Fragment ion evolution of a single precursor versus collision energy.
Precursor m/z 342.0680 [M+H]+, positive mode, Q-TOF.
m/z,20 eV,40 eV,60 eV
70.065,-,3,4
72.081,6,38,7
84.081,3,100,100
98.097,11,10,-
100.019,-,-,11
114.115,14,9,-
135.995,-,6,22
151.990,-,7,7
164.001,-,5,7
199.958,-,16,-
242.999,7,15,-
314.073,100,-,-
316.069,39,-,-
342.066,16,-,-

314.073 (C13H17ClN3O2S+) is most intense at low collision energy but is overtaken by 84.081 (C5H10N+) at high collision energy.
Question: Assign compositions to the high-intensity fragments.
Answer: 314.073 C13H17ClN3O2S+, 242.999 C9H8ClN2O2S+, 199.958 C7H3ClNO2S+, 135.995 C7H3ClN+, 114.115 C6H14N2+, 100.019 C7H2N+, 98.097 C6H12N+, 84.081 C5H10N+
Question: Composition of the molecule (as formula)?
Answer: C14H16ClN3O3S
Question: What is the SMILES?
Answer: Clc1ccc(S(=O)(=O)N2CCNC(=O)C2CCC)c(C#N)c1
Question: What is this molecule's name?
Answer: 5-chloro-2-[(3-oxo-2-propylpiperazin-1-yl)sulfonyl]benzonitrile
